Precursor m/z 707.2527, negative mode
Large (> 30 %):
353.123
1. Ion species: [2M-H]-
2. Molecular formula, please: C16H17F3N4O2
3. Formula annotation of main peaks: 353.123 C16H16F3N4O2-
4. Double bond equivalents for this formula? 9
5. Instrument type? Bruker timsTOF Pro 2
6. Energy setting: 40 eV
7. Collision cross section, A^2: 271.4
